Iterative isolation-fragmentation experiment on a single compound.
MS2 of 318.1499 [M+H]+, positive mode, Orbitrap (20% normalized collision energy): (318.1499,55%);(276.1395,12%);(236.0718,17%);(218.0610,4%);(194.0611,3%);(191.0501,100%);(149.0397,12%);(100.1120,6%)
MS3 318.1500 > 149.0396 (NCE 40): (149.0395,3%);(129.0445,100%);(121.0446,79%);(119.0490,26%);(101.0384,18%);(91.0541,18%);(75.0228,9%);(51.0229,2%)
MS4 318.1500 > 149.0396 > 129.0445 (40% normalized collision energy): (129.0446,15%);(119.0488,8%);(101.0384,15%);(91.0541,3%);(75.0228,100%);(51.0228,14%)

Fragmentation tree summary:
C18H21FNO3+ -(C9H15NO2)-> C9H6FO+
FORMULA: C18H20FNO3
SMILES: CC(=O)C1=C(O)C(=O)N(C2CCCCC2)C1c1ccc(F)cc1
NAME: 4-acetyl-1-cyclohexyl-5-(4-fluorophenyl)-3-hydroxy-1,5-dihydro-2H-pyrrol-2-one
